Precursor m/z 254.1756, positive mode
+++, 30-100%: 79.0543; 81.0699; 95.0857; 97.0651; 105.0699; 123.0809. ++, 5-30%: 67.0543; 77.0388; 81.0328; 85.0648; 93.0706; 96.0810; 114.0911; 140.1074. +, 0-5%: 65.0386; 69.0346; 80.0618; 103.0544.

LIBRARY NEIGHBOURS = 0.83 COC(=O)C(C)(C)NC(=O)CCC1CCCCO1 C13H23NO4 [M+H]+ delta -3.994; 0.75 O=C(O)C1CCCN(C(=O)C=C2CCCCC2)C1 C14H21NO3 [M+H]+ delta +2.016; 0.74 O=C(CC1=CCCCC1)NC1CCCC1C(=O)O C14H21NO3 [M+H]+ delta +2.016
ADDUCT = [M+H]+
CANDIDATE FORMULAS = C14H23NO3 (+2.1 ppm), C12H25F2NS (+2.9 ppm), C8H24N5O2P (+6.2 ppm); 8 CHNOPSFCl formulas within 10 ppm
FORMULA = C14H23NO3
GROUPS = amide; alcohol
SMILES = C(NC(=O)C1CC12CCCC2)C1(O)CCOC1C
NAME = N-[(3-hydroxy-2-methyloxolan-3-yl)methyl]spiro[2.4]heptane-1-carboxamide
INSTRUMENT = Bruker timsTOF Pro 2
COLLISION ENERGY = 40 eV
CCS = 159.8
